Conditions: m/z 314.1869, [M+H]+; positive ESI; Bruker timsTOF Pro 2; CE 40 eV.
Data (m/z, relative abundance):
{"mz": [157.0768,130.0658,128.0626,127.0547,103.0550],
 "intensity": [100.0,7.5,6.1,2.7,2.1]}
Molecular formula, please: C18H23N3O2
What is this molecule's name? 4-{[4-(1H-pyrazol-1-yl)phenyl]methyl}-1,8-dioxa-4-azaspiro[5.5]undecane
Enter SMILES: c1cnn(-c2ccc(CN3CCOC4(CCCOC4)C3)cc2)c1
